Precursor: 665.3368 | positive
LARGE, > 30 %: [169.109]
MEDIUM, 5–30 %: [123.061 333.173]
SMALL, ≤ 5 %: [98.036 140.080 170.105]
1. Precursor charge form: [2M+H]+
2. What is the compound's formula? C17H21FN4O2
3. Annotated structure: CC(CC(=O)N1CCCC(c2nc(=O)[nH][nH]2)C1)c1ccc(F)cc1
4. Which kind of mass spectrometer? Bruker timsTOF Pro 2
5. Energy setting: 60 eV
6. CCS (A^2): 238.6
